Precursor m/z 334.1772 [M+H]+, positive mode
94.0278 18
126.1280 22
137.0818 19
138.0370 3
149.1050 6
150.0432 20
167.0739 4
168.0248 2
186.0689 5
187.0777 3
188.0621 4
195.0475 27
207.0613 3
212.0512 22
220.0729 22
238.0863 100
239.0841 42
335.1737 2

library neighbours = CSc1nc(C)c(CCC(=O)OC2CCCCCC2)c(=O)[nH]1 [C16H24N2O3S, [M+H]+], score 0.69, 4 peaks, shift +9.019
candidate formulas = C15H28FN3S2 (-2.8 ppm), C17H23N3O4 (+3.2 ppm), C14H27ClF3NO2 (+5.0 ppm), C16H26F2NO2P (+9.0 ppm), C14H25ClFN5O (-9.7 ppm); 33 CHNOPSFCl formulas within 10 ppm
formula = C17H23N3O4
fragments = 220.0729 C10H10N3O3+, 150.0432 C7H6N2O2+, 126.1280 C8H16N+
rdbe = 8
groups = amide; pyridine
smiles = c12cccnc1n(CC(=O)NCCOC1CCCCC1C)c(=O)o2
instrument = Bruker timsTOF Pro 2
collision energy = 20/40/60 eV combined
ccs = 255.8
